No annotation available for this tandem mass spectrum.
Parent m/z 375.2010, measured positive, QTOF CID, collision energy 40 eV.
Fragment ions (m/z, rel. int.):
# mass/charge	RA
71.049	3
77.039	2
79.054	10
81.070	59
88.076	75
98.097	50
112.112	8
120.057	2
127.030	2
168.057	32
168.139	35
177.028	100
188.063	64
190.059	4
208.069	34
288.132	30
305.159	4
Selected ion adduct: [M+H]+. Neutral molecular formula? C17H25F3N4O2. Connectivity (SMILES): CCCC(=O)NC1CCC(N(C)C(=O)c2cnn(C)c2C(F)(F)F)CC1.
